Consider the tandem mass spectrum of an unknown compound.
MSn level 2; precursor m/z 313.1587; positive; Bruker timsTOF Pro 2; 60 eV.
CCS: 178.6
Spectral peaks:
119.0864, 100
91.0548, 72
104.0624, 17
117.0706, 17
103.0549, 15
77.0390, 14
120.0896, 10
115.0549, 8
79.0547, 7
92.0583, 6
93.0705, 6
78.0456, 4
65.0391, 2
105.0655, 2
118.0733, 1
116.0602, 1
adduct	[M+H]+
diagnostic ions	91.0548 = benzyl/tropylium; 77.0390 = phenyl
formula	C15H24N2O3S
groups	secondary amine; sulfonamide; benzene ring; morpholine
smiles	Cc1ccc(CNCCS(=O)(=O)N2CCOCC2)cc1C
